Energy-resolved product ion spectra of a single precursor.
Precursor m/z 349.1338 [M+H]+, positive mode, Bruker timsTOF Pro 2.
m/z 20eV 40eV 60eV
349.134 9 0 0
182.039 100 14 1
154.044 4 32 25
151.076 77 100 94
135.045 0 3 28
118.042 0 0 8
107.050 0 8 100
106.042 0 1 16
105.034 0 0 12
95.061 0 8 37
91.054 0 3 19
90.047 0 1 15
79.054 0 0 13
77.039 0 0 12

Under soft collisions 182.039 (C7H8N3OS+) leads; under hard collisions 107.050 (C7H7O+) leads.
fragments: 182.039 C7H8N3OS+; 154.044 C6H8N3S+; 151.076 C9H11O2+; 135.045 C8H7O2+; 107.050 C7H7O+; 106.042 C5H4N3+; 105.034 C7H5O+; 95.061 C5H7N2+
formula: C16H20N4O3S
smiles: COc1ccc(CNC(=O)CSc2nc(C)cc(N)n2)cc1OC
name: 2-[(4-amino-6-methylpyrimidin-2-yl)sulfanyl]-N-[(3,4-dimethoxyphenyl)methyl]acetamide
